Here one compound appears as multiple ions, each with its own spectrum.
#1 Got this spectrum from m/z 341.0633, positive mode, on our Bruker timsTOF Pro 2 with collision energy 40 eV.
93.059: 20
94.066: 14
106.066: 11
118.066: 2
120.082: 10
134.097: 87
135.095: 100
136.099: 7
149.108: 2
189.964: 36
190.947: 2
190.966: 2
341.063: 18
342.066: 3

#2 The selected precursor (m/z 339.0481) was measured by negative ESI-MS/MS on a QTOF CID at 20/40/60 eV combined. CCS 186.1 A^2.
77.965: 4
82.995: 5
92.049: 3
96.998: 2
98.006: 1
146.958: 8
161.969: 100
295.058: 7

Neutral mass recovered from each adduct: 340.0560 from 341.0633 as [M+H]+, 340.0554 from 339.0481 as [M-H]-.
Molecular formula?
C14H16N2O4S2
Write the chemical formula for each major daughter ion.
from the [M+H]+ precursor, 189.964 C5H4NO3S2+, 134.097 C9H12N+, 120.082 C8H10N+, 94.066 C6H8N+, 93.059 C6H7N+
Candidate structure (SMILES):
Cc1ccc(C(C)(C)NS(=O)(=O)c2csc(C(=O)O)c2)cn1
